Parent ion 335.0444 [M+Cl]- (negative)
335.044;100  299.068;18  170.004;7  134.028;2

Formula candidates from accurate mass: C15H12N2O5 (+1.3 ppm), C16H16N2S2 (-1.6 ppm), C10H15F3N2O3S (-1.8 ppm), C8H10ClFN10 (-4.2 ppm); 28 CHNOPSFCl formulas within 5 ppm
What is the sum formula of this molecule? C10H15F3N2O3S
Elucidated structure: O=C(NCC1(C(F)(F)F)CC1)N1CCS(=O)(=O)CC1
Instrument: Orbitrap ID-X
Energy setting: NCE 15%
